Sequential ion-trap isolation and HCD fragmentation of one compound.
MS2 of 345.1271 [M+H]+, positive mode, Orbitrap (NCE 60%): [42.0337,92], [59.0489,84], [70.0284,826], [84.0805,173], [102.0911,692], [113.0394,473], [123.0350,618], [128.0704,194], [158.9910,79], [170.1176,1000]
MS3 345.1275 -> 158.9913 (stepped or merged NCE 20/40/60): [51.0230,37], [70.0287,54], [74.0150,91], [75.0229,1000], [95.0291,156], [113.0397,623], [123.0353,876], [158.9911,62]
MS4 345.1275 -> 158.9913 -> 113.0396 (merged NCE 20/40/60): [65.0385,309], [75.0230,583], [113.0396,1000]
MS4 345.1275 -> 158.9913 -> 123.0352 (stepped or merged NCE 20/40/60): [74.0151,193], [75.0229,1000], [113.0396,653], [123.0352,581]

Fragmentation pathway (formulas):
C15H22FN2O4S+ -(C9H18N2O2)-> C6H4FO2S+
Give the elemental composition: C15H21FN2O4S. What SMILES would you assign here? CC1CN(C(=O)CCCNS(=O)(=O)c2ccc(F)cc2)CCO1.
